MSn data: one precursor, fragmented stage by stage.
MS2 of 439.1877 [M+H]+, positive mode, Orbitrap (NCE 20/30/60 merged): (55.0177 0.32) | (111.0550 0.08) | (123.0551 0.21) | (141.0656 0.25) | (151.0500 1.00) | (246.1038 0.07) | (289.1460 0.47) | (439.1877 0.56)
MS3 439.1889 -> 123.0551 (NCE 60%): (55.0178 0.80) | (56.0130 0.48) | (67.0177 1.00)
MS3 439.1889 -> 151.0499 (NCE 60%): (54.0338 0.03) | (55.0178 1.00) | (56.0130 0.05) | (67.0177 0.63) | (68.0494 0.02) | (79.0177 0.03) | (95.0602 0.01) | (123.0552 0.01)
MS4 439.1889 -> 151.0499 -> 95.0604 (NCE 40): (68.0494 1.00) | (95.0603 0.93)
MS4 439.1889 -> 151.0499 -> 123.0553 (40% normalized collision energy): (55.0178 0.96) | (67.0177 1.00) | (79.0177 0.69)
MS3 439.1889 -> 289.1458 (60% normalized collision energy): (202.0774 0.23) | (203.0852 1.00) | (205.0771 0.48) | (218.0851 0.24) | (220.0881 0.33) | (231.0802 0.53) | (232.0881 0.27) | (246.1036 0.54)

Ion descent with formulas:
C22H24FN6O3+ -(C16H17FN4O2)-> C6H7N2O+
C22H24FN6O3+ -(C15H17FN4O)-> C7H7N2O2+ -(C2O2)-> C5H7N2+
C22H24FN6O3+ -(C15H17FN4O)-> C7H7N2O2+ -(CO)-> C6H7N2O+
C22H24FN6O3+ -(C7H6N2O2)-> C15H18FN4O+
formula: C22H23FN6O3
smiles: COc1ccc(-c2ncnc(N3CCN(C(=O)Cn4cnc(C)cc4=O)CC3)c2F)cc1
